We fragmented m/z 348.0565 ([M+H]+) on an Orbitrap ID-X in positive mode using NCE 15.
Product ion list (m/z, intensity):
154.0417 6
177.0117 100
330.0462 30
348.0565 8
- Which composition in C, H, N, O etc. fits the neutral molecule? C16H14ClN3O2S
- Can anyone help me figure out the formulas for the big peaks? 330.0462 C16H13ClN3OS+, 177.0117 C8H5N2OS+, 154.0417 C8H9ClN+
- What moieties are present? amide; alcohol; benzene ring; thiophene; pyrazole; aryl chloride
- Identify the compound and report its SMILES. O=C(NCC(O)c1cccc(Cl)c1)c1cn[nH]c1-c1ccsc1
